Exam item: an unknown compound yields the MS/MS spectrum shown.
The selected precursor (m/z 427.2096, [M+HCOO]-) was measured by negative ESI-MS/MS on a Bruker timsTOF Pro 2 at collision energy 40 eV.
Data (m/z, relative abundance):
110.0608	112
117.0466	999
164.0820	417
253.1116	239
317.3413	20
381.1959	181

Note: [M+HCOO]- assumed; M = 427.2096 - 44.9982 = 382.2114 Da.
For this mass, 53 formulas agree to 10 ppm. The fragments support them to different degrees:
C20H26N6O2 -0.9 ppm, 99%
C15H27ClN10 +1.4 ppm, 99%
C15H26F4N6O +2.6 ppm, 99%
C18H25F3N6 +5.5 ppm, 99%
Fragment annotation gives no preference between C20H26N6O2 and C15H27ClN10; C20H26N6O2 is the formula (-0.9 ppm, RDBE 11).
Consistent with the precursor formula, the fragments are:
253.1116 C14H13N4O-, loss of C7H14N2O3
164.0820 C8H10N3O-, loss of C13H17N3O3
117.0466 C7H5N2-, loss of C14H22N4O4
110.0608 C6H8NO-, loss of C15H19N5O3
With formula C20H26N6O2, the structure that explains the spectrum is CC(C)CNC(=O)N1CCCC(c2nc(Cn3cnc4ccccc43)no2)C1.
